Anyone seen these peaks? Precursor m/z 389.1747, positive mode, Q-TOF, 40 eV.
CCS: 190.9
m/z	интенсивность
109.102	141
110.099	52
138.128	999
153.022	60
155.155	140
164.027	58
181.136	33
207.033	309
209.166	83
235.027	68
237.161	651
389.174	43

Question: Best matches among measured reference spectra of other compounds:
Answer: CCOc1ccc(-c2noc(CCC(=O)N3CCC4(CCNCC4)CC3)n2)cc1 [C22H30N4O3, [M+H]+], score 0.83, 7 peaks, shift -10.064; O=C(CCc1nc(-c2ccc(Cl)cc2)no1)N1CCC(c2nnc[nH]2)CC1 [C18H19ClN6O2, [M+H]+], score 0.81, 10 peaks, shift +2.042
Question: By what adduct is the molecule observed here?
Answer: [M+H]+
Question: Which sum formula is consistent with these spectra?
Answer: C20H25ClN4O2
Question: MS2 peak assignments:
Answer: 207.033 C10H8ClN2O+, 138.128 C9H16N+, 109.102 C8H13+
Question: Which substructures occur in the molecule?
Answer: amide; secondary amine; benzene ring; piperidine; aryl chloride
Question: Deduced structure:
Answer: O=C(CCc1nc(-c2ccc(Cl)cc2)no1)N1CCC2(CCNCC2)CC1
Question: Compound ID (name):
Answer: 3-[3-(4-chlorophenyl)-1,2,4-oxadiazol-5-yl]-1-{3,9-diazaspiro[5.5]undecan-3-yl}propan-1-one
